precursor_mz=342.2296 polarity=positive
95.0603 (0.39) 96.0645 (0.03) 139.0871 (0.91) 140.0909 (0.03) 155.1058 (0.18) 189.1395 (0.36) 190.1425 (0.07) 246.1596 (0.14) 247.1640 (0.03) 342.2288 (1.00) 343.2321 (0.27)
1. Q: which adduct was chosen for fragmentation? [M+H]+
2. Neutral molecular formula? C19H27N5O
3. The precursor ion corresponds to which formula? C19H28N5O+
4. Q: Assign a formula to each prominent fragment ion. 189.1395 C12H17N2+; 139.0871 C7H11N2O+; 95.0603 C5H7N2+
5. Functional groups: amide, tertiary amine, benzene ring, piperazine, pyrazole
6. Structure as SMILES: CN(Cc1cnn(C)c1)C(=O)CN1CCN(Cc2ccccc2)CC1
7. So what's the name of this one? 2-(4-benzylpiperazin-1-yl)-N-methyl-N-[(1-methyl-1H-pyrazol-4-yl)methyl]acetamide
8. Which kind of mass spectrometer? Bruker timsTOF Pro 2
9. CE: 20 eV
10. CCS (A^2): 185.5
